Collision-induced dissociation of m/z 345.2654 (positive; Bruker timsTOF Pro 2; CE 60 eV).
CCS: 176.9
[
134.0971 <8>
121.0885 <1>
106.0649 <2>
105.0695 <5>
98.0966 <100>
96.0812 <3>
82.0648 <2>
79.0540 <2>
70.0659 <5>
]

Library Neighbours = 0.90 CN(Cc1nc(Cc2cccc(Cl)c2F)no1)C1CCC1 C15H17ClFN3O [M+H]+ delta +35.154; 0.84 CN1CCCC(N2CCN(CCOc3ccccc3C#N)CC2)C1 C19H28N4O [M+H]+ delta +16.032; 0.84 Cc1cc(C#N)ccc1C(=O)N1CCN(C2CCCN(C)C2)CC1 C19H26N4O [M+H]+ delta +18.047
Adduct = [M+H]+
Candidate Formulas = C20H32N4O (+1.5 ppm), C20H40S2 (+2.8 ppm), C19H37ClN2O (-3.8 ppm); 11 CHNOPSFCl formulas within 10 ppm
Formula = C20H32N4O
Smiles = Cc1cccc(C)c1NCC(=O)N1CCN(C2CCCN(C)C2)CC1
